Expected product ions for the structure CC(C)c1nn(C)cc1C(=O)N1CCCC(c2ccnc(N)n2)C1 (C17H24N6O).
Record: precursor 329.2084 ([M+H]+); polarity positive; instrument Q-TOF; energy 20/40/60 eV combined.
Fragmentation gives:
# TALL, >30%
151.088 [C8H11N2O+]
# MEDIUM, 5-30%
123.056	123.093 [C7H11N2+]	133.077 [C8H9N2+]	329.209 [C17H25N6O+]
# SHORT, <5%
83.062 [C4H7N2+]	95.062	205.109 [C10H13N4O+]
